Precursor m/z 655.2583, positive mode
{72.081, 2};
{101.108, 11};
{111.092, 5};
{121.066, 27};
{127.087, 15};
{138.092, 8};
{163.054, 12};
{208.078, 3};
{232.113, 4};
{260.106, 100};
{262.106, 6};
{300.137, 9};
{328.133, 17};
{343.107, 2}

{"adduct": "[2M+H]+", "neutral_mass": "327.1253", "formula": "C14H21N3O4S", "fragments": "300.137 C13H22N3O3S+; 260.106 C10H18N3O3S+; 127.087 C6H11N2O+; 121.066 C8H9O+; 101.108 C5H13N2+", "groups": "lactam, sulfonamide, piperazine, pyrrolidine, furan", "smiles": "CCC1C(=O)NCCN1S(=O)(=O)N1CCCC1c1ccco1", "instrument": "Bruker timsTOF Pro 2", "collision_energy": "40 eV", "ccs": "238.7"}
